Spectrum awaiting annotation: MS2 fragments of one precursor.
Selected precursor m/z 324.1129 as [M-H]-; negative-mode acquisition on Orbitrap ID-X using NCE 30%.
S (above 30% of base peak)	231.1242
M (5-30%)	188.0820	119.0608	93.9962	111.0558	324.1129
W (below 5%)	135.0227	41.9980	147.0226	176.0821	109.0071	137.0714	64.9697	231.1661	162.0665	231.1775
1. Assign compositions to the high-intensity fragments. 231.1242 C12H15N4O-; 119.0608 C7H7N2-; 93.9962 CH4NO2S-
2. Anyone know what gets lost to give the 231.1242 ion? CH3NO2S
3. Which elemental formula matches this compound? C13H19N5O3S
4. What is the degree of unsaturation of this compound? 7
5. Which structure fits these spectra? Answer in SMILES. CNS(=O)(=O)N1CCN(C(=O)c2ccnc(C3CC3)n2)CC1
